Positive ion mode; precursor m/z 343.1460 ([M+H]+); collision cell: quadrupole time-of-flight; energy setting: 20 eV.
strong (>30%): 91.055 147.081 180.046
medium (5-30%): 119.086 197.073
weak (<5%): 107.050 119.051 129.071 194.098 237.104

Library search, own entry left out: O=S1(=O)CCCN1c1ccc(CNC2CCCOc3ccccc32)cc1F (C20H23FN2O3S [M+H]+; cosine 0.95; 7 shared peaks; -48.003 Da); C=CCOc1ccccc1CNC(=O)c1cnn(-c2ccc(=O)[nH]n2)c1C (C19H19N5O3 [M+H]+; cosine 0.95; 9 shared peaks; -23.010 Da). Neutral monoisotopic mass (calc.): 342.1380. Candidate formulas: C21H23ClO2 (+0.2 ppm), C19H19FN2O3 (+2.2 ppm), C14H22N4O4S (+7.4 ppm), C12H24F2N4OS2 (+8.1 ppm); 66 CHNOPSFCl formulas within 10 ppm. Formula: C19H19FN2O3. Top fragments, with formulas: 197.073 C9H10FN2O2+; 180.046 C9H7FNO2+. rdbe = 11. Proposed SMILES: CC(=O)Nc1cc(C(=O)NCc2ccccc2OCC=C)ccc1F.
